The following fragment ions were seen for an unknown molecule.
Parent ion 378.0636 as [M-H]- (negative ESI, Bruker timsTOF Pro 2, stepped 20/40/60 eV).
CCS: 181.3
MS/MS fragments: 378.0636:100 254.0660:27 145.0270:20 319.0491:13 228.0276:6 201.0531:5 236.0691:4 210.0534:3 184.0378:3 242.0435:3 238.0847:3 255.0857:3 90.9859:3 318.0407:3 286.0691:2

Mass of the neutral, [M-H]- basis: 378.0636 + 1.0073 = 379.0709 Da
145 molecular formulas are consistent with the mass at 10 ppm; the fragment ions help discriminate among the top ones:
C14H14F4N3O3P 0.0 ppm, 100%
C12H11FN9O3P +0.6 ppm, 100%
C16H12F3N5OS -1.6 ppm, 100%
C11H18N5O6PS -1.8 ppm, 100%
C15H16F3NO5S +2.0 ppm, 100%
No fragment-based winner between C15H16F3NO5S and C14H14F4N3O3P; C15H16F3NO5S is assigned (+2.0 ppm, RDBE 7).
Which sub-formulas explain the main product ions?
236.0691 C13H9F3N-, loss of C2H6O5S
228.0276 C10H5F3NO2-, loss of C5H10O3S
210.0534 C11H7F3N-, loss of C4H8O5S
184.0378 C9H5F3N-, loss of C6H10O5S
145.0270 C7H4F3-, loss of C8H11NO5S
The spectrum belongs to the C15H16F3NO5S compound c1(C(F)(F)F)ccc(C(=O)NC2(C(=O)OC)CCS(=O)(=O)CC2)cc1.
